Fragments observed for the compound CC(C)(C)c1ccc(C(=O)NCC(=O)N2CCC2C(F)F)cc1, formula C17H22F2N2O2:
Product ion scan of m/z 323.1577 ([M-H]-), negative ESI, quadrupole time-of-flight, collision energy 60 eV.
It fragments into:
{95.0252 = 3, 116.0524 = 2, 121.0408 = 2, 133.1023 = 7, 156.0823 = 100, 157.0902 = 16, 172.0722 = 2, 172.0771 = 3, 172.1137 = 18, 200.1090 = 3, 239.0809 = 3}
CCS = 182.8
